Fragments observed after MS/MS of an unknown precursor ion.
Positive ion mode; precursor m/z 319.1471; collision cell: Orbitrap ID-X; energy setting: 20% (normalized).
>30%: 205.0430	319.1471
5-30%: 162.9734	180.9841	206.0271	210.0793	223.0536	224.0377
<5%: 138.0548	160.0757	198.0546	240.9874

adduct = [M+H]+
neutral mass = 318.1402
precursor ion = C17H23N2O2S+
fragments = 223.0536 C10H11N2O2S+; 206.0271 C10H8NO2S+; 205.0430 C10H9N2OS+
formula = C17H22N2O2S
smiles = Cc1sc2ccn(C)c(=O)c2c1C(=O)NC1CCCCCC1
name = N-CYCLOHEPTYL-2,5-DIMETHYL-4-OXO-4H,5H-THIENO[3,2-C]PYRIDINE-3-CARBOXAMIDE
